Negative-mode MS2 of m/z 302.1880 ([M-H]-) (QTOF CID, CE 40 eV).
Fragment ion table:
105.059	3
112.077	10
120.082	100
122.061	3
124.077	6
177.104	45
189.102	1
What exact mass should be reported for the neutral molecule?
303.1947
Predicted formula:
C17H25N3O2
Formula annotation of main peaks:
177.104 C10H13N2O-; 124.077 C7H10NO-; 122.061 C7H8NO-; 120.082 C8H10N-; 112.077 C6H10NO-
Which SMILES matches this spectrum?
CCc1cccc(NC(=O)CN2CCCC(C(=O)NC)C2)c1
